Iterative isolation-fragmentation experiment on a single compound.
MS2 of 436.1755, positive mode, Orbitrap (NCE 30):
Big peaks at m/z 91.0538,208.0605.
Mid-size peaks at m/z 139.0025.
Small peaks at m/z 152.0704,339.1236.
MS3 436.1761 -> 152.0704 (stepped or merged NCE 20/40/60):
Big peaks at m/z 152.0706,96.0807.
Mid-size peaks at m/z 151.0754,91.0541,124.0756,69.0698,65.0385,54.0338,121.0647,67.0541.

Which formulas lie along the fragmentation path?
C25H26NO6+ -(C17H16O4)-> C8H10NO2+
ADDUCT: [M+H]+
FORMULA: C25H25NO6
SMILES: COc1ccc(C2CCCN2C(=O)c2cc(=O)c(OCc3ccccc3)co2)c(OC)c1
